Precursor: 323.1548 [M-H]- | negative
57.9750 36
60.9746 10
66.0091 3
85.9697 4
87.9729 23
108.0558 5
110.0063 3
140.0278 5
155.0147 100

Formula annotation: C15H24N4O2S
How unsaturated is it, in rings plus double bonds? 6
Please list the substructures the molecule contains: amide
Library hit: 2-[(5-cyclopropyl-1H-1,2,4-triazol-3-yl)sulfinyl]-N-(2,3-dimethylcyclohexyl)acetamide
Write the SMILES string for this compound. CC1CCCC(NC(=O)C[S+]([O-])c2n[nH]c(C3CC3)n2)C1C
Which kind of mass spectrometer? Orbitrap ID-X
Energy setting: NCE 60
